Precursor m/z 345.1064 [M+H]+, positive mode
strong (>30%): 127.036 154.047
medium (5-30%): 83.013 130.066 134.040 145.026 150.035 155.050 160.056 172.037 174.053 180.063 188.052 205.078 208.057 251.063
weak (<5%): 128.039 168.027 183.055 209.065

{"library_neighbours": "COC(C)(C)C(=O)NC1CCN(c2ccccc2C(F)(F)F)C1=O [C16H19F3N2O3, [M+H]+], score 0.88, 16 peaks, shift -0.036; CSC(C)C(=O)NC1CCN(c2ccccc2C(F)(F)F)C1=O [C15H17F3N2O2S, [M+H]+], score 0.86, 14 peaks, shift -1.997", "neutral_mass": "344.0984", "formula": "C15H15F3N2O4", "fragments": "208.057 C11H8F2NO+, 172.037 C8H5F3N+, 150.035 C8H5FNO+, 134.040 C8H5FN+, 127.036 C7H5F2+", "smiles": "CC(C(=O)O)C(=O)NC1CCN(c2ccccc2C(F)(F)F)C1=O", "instrument": "Bruker timsTOF Pro 2", "collision_energy": "60 eV", "ccs": "170.4"}
